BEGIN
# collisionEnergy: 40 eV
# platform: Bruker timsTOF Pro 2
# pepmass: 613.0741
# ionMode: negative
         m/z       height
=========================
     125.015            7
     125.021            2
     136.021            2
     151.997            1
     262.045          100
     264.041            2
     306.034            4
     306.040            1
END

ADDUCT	[2M-H]-
FORMULA	C15H11ClFNO3
FRAGMENTS	306.034 C15H10ClFNO3-
RDBE	10
SMILES	O=C(Cc1cccc(Cl)c1)Nc1ccc(F)c(C(=O)O)c1
